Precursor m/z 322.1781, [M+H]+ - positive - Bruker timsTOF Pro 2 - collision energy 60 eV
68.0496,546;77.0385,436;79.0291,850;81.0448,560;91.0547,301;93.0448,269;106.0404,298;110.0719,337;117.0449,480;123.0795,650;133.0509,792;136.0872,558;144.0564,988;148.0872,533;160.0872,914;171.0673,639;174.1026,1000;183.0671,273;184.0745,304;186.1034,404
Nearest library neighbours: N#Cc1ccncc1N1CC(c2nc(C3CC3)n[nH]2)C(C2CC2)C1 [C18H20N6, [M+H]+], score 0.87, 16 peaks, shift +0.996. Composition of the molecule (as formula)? C17H19N7. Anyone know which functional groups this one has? nitrile, pyrrolidine. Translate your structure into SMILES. n1ccnc(C#N)c1N1CC(c2nc(C3CC3)n[nH]2)C(C2CC2)C1.
